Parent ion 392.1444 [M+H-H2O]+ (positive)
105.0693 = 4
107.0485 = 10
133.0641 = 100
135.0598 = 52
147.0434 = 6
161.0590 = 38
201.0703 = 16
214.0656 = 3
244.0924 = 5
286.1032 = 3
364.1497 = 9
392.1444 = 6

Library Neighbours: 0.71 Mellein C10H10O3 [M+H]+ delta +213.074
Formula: C24H21F2NO3
Fragments: 364.1497 C23H20F2NO+, 161.0590 C10H9O2+, 135.0598 C9H8F+, 133.0641 C9H9O+, 107.0485 C7H7O+
Neutral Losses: CO (carbon monoxide) to 364.1497
Class: Lactams / Beta lactams
Smiles: O=C1C(CCC(O)c2ccc(F)cc2)C(c2ccc(O)cc2)N1c1ccc(F)cc1
Name: 1-(4-Fluorophenyl)-3-(3-(4-fluorophenyl)-3-hydroxypropyl)-4-(4-hydroxyphenyl)azetidin-2-one
Instrument: Orbitrap ID-X
Collision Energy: NCE 30
